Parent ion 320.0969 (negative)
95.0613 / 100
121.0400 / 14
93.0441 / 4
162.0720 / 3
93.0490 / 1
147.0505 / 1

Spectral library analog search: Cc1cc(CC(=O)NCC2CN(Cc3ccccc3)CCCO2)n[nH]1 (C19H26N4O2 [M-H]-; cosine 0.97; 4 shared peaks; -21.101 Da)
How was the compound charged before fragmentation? [M-H]-
Provide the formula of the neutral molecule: C16H17ClFN3O
double_bond_equivalents: 9
In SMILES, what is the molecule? Cc1cc(CC(=O)NCC2(c3ccc(F)cc3Cl)CC2)n[nH]1
Instrument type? Bruker timsTOF Pro 2
Energy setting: 40 eV
Collision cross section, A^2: 170.3
